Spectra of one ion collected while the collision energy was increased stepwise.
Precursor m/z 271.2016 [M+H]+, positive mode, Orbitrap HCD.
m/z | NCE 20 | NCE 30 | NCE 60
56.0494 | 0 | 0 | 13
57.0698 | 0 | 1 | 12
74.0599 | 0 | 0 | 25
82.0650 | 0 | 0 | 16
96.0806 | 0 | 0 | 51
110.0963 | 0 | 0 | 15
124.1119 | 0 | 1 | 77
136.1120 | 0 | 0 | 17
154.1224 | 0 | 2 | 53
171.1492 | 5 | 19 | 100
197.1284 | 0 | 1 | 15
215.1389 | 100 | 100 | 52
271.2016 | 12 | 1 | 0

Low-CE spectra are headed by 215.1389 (C10H19N2O3+); high-CE spectra are headed by 171.1492 (C9H19N2O+).
Which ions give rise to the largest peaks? 215.1389 C10H19N2O3+, 197.1284 C10H17N2O2+, 171.1492 C9H19N2O+, 154.1224 C9H16NO+, 136.1120 C9H14N+, 124.1119 C8H14N+, 110.0963 C7H12N+, 96.0806 C6H10N+
Neutral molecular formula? C14H26N2O3
2D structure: CC1OCC2(CCNCC2)C1NC(=O)OC(C)(C)C
